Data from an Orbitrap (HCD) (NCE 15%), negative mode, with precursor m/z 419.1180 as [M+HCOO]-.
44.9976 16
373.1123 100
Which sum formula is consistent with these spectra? C20H20ClFN2O2
Which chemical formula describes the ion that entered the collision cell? C21H21ClFN2O4-
Q: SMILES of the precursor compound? CC(=O)Nc1ccc(C2(C(=O)NCc3ccc(F)c(Cl)c3)CCC2)cc1
Give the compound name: N-[(3-CHLORO-4-FLUOROPHENYL)METHYL]-1-(4-ACETAMIDOPHENYL)CYCLOBUTANE-1-CARBOXAMIDE
